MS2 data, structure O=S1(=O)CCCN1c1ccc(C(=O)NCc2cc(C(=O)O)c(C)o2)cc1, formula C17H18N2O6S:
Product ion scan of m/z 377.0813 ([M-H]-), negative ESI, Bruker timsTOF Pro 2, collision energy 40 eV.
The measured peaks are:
MAJOR (30-100%): [241.0979 [C14H13N2O2-] 213.1033 [C13H13N2O-] 212.0599 185.0722 110.0613 [C6H8NO-]]
MODERATE (5-30%): [239.0825 [C14H11N2O2-] 197.1086 [C13H13N2-] 147.0559 [C8H7N2O-]]
Collision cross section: 178.5
